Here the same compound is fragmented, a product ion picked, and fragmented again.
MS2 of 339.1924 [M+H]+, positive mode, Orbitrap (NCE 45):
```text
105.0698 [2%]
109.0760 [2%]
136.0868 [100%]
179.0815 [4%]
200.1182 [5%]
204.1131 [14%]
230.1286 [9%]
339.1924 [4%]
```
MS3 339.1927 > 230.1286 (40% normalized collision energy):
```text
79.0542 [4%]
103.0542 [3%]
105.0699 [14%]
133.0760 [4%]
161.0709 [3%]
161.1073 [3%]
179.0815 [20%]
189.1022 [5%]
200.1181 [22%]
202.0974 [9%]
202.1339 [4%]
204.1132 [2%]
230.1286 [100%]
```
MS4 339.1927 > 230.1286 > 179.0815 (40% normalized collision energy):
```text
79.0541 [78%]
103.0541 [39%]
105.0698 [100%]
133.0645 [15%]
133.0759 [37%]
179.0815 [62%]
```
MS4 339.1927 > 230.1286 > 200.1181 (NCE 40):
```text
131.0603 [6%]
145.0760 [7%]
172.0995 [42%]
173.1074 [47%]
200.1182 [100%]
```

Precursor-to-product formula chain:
C18H23N6O+ -(C5H7N3)-> C13H16N3O+ -(CH2O)-> C12H14N3+
Question: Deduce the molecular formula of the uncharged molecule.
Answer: C18H22N6O
Question: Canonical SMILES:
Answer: Cc1cncnc1N1CCN(C(=O)c2cc3c(nn2)CCCC3)CC1
